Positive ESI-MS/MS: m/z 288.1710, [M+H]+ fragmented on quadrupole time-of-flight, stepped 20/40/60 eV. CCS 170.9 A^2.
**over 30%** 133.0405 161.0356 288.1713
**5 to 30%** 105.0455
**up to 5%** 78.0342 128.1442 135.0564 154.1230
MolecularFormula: C16H21N3O2. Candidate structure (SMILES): CCC1CCC(C)N(C(=O)c2ccc3[nH]c(=O)[nH]c3c2)C1.
